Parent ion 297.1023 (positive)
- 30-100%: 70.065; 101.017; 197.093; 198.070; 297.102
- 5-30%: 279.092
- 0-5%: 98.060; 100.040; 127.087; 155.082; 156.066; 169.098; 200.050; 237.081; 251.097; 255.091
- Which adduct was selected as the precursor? [M+H]+
- Deduce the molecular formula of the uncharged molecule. C12H16N4O3S
- Report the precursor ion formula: C12H17N4O3S+
- Translate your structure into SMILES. CC(=O)NCC(=O)N1CCCC1C(=O)Nc1nccs1
- Instrument: Bruker timsTOF Pro 2
- Collision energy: stepped 20/40/60 eV
- CCS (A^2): 159.9
